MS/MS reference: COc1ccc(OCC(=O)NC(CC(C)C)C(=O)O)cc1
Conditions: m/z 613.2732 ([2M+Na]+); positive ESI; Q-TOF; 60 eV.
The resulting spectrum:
{"peakList": [[84.0435, 15.5, "C4H6NO+"], [133.1014, 100.0], [146.0340, 11.5, "C7H7NaO2+"], [205.0513, 11.8, "C11H9O4+"]]}
Collision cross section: 250.3
